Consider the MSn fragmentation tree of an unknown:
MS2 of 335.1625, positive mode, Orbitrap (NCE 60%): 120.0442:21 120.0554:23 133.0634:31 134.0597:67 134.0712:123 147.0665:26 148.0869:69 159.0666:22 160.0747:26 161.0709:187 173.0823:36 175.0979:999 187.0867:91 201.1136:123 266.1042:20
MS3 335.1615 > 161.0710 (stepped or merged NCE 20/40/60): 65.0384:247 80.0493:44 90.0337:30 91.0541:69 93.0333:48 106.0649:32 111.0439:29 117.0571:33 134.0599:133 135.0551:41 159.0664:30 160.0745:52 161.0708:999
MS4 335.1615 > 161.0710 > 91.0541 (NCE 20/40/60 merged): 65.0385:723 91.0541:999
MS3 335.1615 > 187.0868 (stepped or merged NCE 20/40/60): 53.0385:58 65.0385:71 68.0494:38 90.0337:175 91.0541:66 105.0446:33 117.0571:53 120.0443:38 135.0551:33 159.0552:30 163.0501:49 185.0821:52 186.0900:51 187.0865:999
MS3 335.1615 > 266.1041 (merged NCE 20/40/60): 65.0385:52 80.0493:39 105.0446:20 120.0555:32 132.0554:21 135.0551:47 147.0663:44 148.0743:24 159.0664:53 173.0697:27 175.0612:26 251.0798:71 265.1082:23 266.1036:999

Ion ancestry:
C18H19N6O+ -(C9H10N4)-> C9H9N2O+
C18H19N6O+ -(C7H8N4)-> C11H11N2O+
Q: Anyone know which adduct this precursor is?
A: [M+H]+
Q: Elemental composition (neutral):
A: C18H18N6O
Q: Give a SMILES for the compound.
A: Cn1c(N2CCN(c3nc4ccccc4o3)CC2)nc2cccnc21
